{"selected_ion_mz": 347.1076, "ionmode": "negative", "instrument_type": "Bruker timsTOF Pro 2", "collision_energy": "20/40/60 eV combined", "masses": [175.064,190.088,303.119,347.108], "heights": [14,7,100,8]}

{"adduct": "[M-H]-", "formula": "C17H20N2O4S", "fragments": "303.119 C16H19N2O2S-, 190.088 C11H12NO2-, 175.064 C10H9NO2-", "groups": "carboxylic acid, methoxy, tertiary amine, benzene ring, pyrrolidine, thiazole", "smiles": "COc1ccc(C2CCCN2Cc2nc(C(=O)O)cs2)cc1OC"}
